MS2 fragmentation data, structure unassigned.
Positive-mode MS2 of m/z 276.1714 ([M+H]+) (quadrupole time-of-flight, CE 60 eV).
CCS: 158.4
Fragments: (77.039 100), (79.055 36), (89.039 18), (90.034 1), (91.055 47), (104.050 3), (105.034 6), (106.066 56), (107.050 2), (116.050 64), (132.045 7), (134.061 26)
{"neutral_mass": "275.1634", "precursor_ion": "C15H22N3O2+", "diagnostic_ions": "105.034 = benzoyl; 77.039 = phenyl", "formula": "C15H21N3O2", "rdbe": "7", "groups": "amide; aniline nitrogen; benzene ring; pyrrolidine", "smiles": "CCC(=O)N1CCC(NC(=O)c2ccccc2NC)C1"}
